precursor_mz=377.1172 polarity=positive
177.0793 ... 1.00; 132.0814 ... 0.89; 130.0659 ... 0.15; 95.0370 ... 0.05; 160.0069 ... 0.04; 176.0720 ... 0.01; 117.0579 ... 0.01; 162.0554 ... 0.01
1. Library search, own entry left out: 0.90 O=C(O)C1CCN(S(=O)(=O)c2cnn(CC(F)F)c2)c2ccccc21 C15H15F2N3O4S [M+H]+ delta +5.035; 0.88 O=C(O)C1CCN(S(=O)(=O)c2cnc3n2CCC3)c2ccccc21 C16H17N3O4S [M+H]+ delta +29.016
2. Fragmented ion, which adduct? [M+H]+
3. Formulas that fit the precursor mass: C13H19Cl2FN8 (+1.5 ppm), C18H20N2O5S (+1.7 ppm), C21H19F3OS (-2.5 ppm), C10H25ClN6O3S2 (-5.0 ppm), C17H23F2O3PS (+6.8 ppm); 137 CHNOPSFCl formulas within 10 ppm
4. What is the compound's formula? C18H20N2O5S
5. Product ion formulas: 177.0793 C10H11NO2+, 132.0814 C9H10N+, 130.0659 C9H8N+
6. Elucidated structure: CC(C)Oc1ccc(S(=O)(=O)N2CCC(C(=O)O)c3ccccc32)cn1
7. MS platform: Bruker timsTOF Pro 2
8. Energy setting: 40 eV
9. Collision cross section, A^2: 180.6
